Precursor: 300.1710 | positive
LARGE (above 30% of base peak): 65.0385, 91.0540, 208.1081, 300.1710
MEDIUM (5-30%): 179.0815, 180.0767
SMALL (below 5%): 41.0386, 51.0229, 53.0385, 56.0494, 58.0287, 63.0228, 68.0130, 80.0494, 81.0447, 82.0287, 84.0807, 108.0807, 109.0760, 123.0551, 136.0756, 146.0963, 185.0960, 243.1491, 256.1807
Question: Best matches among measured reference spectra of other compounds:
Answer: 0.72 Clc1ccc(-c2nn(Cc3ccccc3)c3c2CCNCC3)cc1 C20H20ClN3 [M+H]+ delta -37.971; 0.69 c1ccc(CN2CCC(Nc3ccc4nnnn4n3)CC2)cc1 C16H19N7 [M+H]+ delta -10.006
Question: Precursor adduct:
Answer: [M+H]+
Question: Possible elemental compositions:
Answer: C9H23ClFN7O (+0.2 ppm), C17H21N3O2 (+1.2 ppm), C12H22ClN7 (+4.0 ppm); 12 CHNOPSFCl formulas within 5 ppm
Question: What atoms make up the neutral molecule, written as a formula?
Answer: C17H21N3O2
Question: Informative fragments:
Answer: 91.0540 = benzyl/tropylium; 84.0807 = tetrahydropyridinium (piperidine type)
Question: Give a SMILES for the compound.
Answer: Cn1c(=O)cc(N2CCCCC2)n(Cc2ccccc2)c1=O
Question: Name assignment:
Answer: 1-benzyl-3-methyl-6-piperidin-1-ylpyrimidine-2,4-dione
Question: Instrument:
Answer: Orbitrap ID-X, MSn scans merged into one pseudo-MS2
Question: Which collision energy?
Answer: NCE 20/30/40/60 merged
